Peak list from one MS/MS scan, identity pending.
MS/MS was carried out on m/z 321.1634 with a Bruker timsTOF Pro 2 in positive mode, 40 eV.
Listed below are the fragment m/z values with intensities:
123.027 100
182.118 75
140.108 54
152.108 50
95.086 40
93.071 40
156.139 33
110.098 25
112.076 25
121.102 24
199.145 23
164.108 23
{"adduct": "[M+H]+", "formula": "C17H24N2O2S", "name": "rac-N-[(1R,2S)-2-(thiophen-3-yl)cyclopropyl]-3-oxa-9-azaspiro[5.5]undecane-9-carboxamide", "smiles": "O=C(NC1CC1c1ccsc1)N1CCC2(CCOCC2)CC1"}
